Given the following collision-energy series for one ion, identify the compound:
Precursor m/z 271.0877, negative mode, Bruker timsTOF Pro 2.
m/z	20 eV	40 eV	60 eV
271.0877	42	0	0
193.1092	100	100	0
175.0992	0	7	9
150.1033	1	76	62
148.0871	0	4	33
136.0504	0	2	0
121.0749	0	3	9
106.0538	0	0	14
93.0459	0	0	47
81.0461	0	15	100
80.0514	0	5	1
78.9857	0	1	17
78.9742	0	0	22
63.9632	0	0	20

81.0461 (C4H5N2-) becomes the base peak at high energy, while 193.1092 (C9H13N4O-) holds that role at low energy.
1. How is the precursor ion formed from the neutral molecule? [M-H]-
2. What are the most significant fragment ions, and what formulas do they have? 193.1092 C9H13N4O-; 150.1033 C8H12N3-; 148.0871 C8H10N3-; 106.0538 C6H6N2-; 93.0459 C5H5N2-; 81.0461 C4H5N2-; 78.9857 CH3O2S-; 78.9742 HNO2S-
3. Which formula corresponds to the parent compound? C10H16N4O3S
4. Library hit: 3-(1-methanesulfonylpiperidin-3-yl)-1H-pyrazole-5-carboxamide
5. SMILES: CS(=O)(=O)N1CCCC(c2cc(C(N)=O)[nH]n2)C1
